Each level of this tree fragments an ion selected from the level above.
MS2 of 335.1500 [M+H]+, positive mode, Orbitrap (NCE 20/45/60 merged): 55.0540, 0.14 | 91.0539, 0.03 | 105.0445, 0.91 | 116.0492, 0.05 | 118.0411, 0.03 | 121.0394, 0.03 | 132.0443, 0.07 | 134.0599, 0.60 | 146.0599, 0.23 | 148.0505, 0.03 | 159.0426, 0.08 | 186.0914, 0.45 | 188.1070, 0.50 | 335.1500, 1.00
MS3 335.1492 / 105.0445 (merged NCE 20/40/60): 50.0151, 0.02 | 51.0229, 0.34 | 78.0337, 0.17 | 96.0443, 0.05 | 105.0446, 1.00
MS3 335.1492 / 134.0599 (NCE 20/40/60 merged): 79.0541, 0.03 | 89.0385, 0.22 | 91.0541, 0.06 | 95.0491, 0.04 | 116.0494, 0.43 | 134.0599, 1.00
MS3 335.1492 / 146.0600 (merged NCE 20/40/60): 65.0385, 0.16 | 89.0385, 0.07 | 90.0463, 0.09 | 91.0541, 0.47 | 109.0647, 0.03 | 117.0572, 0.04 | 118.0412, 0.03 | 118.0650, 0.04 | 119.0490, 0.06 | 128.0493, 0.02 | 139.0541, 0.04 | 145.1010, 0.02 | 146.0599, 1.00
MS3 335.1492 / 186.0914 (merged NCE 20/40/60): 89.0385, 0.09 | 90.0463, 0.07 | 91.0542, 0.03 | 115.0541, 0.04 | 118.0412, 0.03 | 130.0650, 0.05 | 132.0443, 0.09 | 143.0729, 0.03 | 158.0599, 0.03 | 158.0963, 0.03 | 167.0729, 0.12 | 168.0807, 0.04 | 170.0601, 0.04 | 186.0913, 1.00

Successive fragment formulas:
C19H19N4O2+, minus C13H14N2O2 gives C6H5N2+
C19H19N4O2+, minus C11H11N3O gives C8H8NO+
C19H19N4O2+, minus C10H11N3O gives C9H8NO+
C19H19N4O2+, minus C7H7N3O gives C12H12NO+
1. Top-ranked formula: C19H18N4O2
2. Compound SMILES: CC(C)C(c1nc(-c2cccnc2)no1)N1Cc2ccccc2C1=O
